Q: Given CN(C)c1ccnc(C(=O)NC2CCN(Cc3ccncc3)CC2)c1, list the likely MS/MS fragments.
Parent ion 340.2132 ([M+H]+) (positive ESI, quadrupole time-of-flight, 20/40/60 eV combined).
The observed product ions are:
{"ms2": [[92.050, 164, "C6H6N+"], [106.066, 32, "C7H8N+"], [119.061, 26, "C7H7N2+"], [121.077, 147, "C7H9N2+"], [147.092, 33, "C9H11N2+"], [147.105, 31, "C10H13N+"], [173.108, 23, "C11H13N2+"], [175.124, 554, "C11H15N2+"], [218.129, 23, "C12H16N3O+"], [340.213, 999, "C19H26N5O+"]]}
CCS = 185.5
